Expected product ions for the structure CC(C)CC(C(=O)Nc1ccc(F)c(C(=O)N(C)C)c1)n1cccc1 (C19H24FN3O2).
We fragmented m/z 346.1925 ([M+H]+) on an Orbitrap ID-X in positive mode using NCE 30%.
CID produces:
136.1119(1.00) <C9H14N+>|80.0492(0.48) <C5H6N+>|245.0724(0.34) <C13H10FN2O2+>|301.1352(0.24) <C17H18FN2O2+>|183.0930(0.21) <C9H12FN2O+>|94.0648(0.09) <C6H8N+>|346.1920(0.06) <C19H25FN3O2+>|246.0920(0.03) <C14H13FNO2+>
